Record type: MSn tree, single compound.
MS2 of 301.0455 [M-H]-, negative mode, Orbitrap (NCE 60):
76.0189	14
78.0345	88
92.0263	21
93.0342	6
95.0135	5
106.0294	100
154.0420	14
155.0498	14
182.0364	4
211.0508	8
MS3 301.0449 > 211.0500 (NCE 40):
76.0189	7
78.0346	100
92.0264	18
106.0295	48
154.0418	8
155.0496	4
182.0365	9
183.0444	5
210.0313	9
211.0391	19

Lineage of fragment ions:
C14H9N2O6- -(C2H2O4)-> C12H7N2O2-
Write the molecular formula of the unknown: C14H10N2O6. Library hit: Olsalazine. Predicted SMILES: O=C(O)c1cc(N=Nc2ccc(O)c(C(=O)O)c2)ccc1O.
